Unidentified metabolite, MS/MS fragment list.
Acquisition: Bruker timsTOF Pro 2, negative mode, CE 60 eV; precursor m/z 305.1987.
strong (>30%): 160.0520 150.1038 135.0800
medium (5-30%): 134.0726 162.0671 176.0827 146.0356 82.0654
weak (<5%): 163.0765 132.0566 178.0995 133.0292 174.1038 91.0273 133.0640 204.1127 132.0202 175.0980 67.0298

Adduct [M-H]- -> M = 305.1987 + 1.0073 = 306.2060 Da
Within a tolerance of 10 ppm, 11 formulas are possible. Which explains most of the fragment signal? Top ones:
C16H26N4O2 +1.3 ppm, 100%
C14H31N2O3P -4.1 ppm, 79%
C15H31ClN2O2 -4.7 ppm, 72%
C14H25F3N4 +9.3 ppm, 86%
Given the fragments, C16H26N4O2 is the most plausible formula (+1.3 ppm; RDBE 6).
Explaining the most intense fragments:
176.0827 C9H10N3O-, loss of C7H15NO
162.0671 C8H8N3O-, loss of C8H17NO
160.0520 C8H6N3O-, loss of C8H19NO
150.1038 C8H12N3-, loss of C8H13NO2
134.0726 C7H8N3-, loss of C9H17NO2
The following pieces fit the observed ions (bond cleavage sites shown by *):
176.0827 *C(=O)Nc1cnc(C(C)(C)C)nc1
150.1038 *Nc1cnc(C(C)(C)C)nc1
Compound: N-(2-tert-butylpyrimidin-5-yl)-3-ethoxypiperidine-1-carboxamide. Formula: C16H26N4O2. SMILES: CCOC1CCCN(C(=O)Nc2cnc(C(C)(C)C)nc2)C1.
WARNING: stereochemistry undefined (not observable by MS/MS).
